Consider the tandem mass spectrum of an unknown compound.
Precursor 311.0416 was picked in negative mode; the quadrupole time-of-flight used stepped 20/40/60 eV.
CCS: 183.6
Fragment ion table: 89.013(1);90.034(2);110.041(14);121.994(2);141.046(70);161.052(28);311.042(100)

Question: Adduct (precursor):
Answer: [M-H]-
Question: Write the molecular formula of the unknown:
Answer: C15H9FN4OS
Question: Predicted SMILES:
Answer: N#Cc1ccsc1NC(=O)c1ccn(-c2ccccc2F)n1
Question: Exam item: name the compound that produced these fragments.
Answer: N-(3-cyanothiophen-2-yl)-1-(2-fluorophenyl)-1H-pyrazole-3-carboxamide
